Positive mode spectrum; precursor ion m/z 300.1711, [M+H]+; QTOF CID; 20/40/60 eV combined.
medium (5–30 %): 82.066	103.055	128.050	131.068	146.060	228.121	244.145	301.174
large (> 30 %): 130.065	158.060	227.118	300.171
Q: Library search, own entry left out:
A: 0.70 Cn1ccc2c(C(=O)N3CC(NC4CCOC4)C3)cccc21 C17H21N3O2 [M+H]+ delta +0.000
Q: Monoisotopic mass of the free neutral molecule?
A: 299.1634
Q: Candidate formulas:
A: C17H21N3O2 (+1.5 ppm), C10H18FN9O (+6.6 ppm), C12H27FNO4P (-7.9 ppm), C13H27ClFNO3 (-8.4 ppm), C11H26ClN3O4 (+8.8 ppm); 23 CHNOPSFCl formulas within 10 ppm
Q: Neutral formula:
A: C17H21N3O2
Q: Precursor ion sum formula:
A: C17H22N3O2+
Q: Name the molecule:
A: N-{1-[(2-oxo-1,2-dihydroquinolin-4-yl)methyl]pyrrolidin-3-yl}propanamide
Q: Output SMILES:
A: CCC(=O)NC1CCN(Cc2cc(=O)[nH]c3ccccc23)C1
